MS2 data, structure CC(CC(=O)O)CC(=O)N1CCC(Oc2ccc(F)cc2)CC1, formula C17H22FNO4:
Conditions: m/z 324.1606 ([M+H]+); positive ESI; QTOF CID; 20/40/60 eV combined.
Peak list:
peak_mz|rel. int.
324.161|9
306.151|100
278.156|37
196.114|7
194.062|4
167.130|8
166.123|9
152.107|36
125.084|4
110.060|5
97.089|5
84.081|8
CCS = 178.5
